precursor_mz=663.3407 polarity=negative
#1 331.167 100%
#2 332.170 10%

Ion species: [2M-H]-. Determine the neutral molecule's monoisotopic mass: 332.1736. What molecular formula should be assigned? C18H24N2O4. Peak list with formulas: 331.167 C18H23N2O4-. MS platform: Bruker timsTOF Pro 2. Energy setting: 40 eV. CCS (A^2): 261.8.
